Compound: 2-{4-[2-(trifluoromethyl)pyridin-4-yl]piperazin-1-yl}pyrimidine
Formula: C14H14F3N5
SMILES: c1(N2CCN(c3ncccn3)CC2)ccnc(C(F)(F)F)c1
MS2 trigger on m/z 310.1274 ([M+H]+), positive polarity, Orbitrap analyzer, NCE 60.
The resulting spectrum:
Tall [> 30 %]: m/z 148.086
Medium [5–30 %]: m/z 161.044 133.063 97.039 122.071 189.063 187.067 106.040
